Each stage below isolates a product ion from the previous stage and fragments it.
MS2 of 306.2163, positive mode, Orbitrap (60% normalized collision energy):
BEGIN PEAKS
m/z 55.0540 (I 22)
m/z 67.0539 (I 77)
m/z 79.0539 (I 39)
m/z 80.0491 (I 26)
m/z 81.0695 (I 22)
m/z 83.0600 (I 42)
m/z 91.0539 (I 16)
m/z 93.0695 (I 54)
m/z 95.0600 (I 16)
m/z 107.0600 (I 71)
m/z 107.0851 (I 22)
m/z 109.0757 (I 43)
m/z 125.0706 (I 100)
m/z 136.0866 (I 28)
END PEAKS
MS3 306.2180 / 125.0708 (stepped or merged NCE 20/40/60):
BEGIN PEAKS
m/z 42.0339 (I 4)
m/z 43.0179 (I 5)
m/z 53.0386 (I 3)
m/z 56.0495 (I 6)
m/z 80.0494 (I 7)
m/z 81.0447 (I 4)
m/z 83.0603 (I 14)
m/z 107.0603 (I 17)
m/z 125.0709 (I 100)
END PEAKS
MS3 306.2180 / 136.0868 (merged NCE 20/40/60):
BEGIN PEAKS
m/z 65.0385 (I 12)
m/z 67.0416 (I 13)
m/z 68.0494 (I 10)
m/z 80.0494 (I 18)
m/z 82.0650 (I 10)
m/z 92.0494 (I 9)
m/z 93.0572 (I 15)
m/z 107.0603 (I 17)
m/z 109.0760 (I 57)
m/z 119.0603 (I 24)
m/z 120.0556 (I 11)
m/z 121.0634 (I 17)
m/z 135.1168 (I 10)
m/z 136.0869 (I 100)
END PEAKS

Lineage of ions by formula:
C17H28N3O2+, minus C11H19NO gives C6H9N2O+
C17H28N3O2+, minus C10H18O2 gives C7H10N3+
Which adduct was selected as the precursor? [M+H]+. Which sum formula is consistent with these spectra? C17H27N3O2. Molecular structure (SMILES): Cn1nccc1C1(O)CN(C(=O)CCCC2CCCCC2)C1.
